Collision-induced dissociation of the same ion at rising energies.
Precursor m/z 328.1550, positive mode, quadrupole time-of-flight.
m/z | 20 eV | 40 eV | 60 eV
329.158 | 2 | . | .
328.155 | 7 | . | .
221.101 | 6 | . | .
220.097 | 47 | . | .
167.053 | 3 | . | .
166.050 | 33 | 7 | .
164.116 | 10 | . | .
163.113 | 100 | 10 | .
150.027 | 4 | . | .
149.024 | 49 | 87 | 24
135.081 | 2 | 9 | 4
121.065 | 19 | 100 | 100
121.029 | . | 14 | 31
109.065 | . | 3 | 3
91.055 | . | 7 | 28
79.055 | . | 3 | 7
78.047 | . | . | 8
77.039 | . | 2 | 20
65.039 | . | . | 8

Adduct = [M+H]+
Formula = C19H21NO4
Name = 4-{[2-(4-methoxyphenyl)-2-methylpropyl]carbamoyl}benzoic acid
Smiles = COc1ccc(C(C)(C)CNC(=O)c2ccc(C(=O)O)cc2)cc1
